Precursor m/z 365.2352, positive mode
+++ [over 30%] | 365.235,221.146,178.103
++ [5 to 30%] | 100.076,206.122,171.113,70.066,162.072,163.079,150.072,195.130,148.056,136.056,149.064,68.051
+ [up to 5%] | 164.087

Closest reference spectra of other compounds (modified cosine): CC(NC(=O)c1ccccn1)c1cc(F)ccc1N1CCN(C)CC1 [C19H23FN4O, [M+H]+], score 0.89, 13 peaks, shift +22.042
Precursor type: [M+H]+
What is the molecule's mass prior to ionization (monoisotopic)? 364.2275
Q: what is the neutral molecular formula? C19H29FN4O2
Are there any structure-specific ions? 70.066 = pyrrolinium (proline/pyrrolidine immonium)
Molecular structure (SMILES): C1CN(c2ccc(F)cc2C(C)NC(=O)C2CC(OC)CN2)CCN1C
Record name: (2S,4R)-N-{1-[5-fluoro-2-(4-methylpiperazin-1-yl)phenyl]ethyl}-4-methoxypyrrolidine-2-carboxamide
Which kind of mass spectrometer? Bruker timsTOF Pro 2
Energy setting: 20/40/60 eV combined
Collision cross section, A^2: 180.5
